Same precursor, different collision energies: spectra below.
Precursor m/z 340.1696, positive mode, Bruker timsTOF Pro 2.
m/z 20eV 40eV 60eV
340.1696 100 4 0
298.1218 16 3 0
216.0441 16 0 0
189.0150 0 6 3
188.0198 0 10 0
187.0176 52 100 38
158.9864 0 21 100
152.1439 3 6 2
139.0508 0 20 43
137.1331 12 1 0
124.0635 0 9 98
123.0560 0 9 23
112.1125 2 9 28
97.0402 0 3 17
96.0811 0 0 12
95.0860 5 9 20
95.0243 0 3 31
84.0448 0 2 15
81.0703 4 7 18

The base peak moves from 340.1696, C16H26N3O3S+, at the lowest energy to 158.9864, C4H3N2O3S+, at the highest.
{"adduct": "[M+H]+", "fragments": "298.1218 C13H20N3O3S+; 158.9864 C4H3N2O3S+; 137.1331 C10H17+; 124.0635 C6H8N2O+; 123.0560 C6H7N2O+; 112.1125 C7H14N+; 97.0402 C4H5N2O+; 96.0811 C6H10N+", "formula": "C16H25N3O3S", "smiles": "C1COc2c(S(=O)(=O)N3CCCC(C)(C)C3CC=C)cnn2C1"}
